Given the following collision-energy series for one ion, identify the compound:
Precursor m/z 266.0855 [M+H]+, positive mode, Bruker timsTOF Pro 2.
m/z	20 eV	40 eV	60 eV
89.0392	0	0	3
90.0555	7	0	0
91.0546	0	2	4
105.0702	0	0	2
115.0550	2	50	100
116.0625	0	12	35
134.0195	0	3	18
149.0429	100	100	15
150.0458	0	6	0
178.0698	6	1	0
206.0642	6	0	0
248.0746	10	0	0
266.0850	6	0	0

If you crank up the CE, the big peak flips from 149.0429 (C9H9S+) to 115.0550 (C9H7+).
1. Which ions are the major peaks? 248.0746 C13H14NO2S+; 149.0429 C9H9S+; 134.0195 C8H6S+; 116.0625 C9H8+; 115.0550 C9H7+
2. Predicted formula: C13H15NO3S
3. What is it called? 3-[(3,4-dihydro-1H-2-benzothiopyran-1-yl)formamido]propanoic acid
4. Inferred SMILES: O=C(O)CCNC(=O)C1SCCc2ccccc21
